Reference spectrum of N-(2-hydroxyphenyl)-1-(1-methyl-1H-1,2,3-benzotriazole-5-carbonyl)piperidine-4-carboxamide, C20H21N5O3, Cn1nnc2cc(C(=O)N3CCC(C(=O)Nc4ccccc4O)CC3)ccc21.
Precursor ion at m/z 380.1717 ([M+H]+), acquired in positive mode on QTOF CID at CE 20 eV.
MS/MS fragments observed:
m/z: 112.076, 132.045, 160.051, 203.118, 243.125, 271.119, 362.162, 380.172
rel. int.: 6, 3, 78, 4, 16, 62, 2, 100
ion: C6H10NO+, C8H6NO+, C8H6N3O+, C12H15N2O+, C13H15N4O+, C14H15N4O2+, C20H20N5O2+, C20H22N5O3+
CCS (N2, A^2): 188.7
